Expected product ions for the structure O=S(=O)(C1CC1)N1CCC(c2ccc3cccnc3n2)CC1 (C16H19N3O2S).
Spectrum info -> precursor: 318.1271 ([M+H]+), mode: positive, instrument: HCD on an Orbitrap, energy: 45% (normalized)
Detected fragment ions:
30-100%:
157.0761, 171.0917, 182.0840, 318.1273
5-30%:
131.0603, 132.0682, 144.0682, 158.0838, 169.0761, 170.0839, 183.0918, 184.0997, 197.1075, 212.1184, 213.1261
0-5%:
181.0764, 195.0918, 198.1028
